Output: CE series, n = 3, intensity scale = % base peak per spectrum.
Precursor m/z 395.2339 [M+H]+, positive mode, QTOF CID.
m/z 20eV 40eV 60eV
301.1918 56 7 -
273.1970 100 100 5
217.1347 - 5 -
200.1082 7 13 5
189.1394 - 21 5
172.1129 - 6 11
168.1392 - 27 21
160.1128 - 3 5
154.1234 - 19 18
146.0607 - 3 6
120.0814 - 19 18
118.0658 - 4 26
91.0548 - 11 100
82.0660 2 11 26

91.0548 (C7H7+) becomes the base peak at high energy, while 273.1970 (C17H25N2O+) holds that role at low energy.
Can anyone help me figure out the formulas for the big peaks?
301.1918 C18H25N2O2+; 273.1970 C17H25N2O+; 200.1082 C13H14NO+; 189.1394 C12H17N2+; 172.1129 C12H14N+; 168.1392 C10H18NO+; 154.1234 C9H16NO+; 120.0814 C8H10N+
What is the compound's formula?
C24H30N2O3
Can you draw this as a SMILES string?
CCCCC(=O)NC1CCN(C(=O)C(Oc2ccccc2)c2ccccc2)CC1
